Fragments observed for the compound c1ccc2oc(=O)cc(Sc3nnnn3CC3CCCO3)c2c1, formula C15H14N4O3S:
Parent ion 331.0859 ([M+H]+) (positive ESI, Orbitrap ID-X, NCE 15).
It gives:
- mid-size peaks [5–30 %]: 57.0698,43.0179,331.0862,257.0382,71.0491,153.0772,96.0682
- big peaks [> 30 %]: 219.0226,85.0647,204.0116,231.0227,67.0542
